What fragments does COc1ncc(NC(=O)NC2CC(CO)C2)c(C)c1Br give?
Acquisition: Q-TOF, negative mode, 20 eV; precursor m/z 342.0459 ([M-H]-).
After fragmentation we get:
78.9195 65, 199.9591 288, 214.9825 1000, 342.0460 20
CCS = 175.3
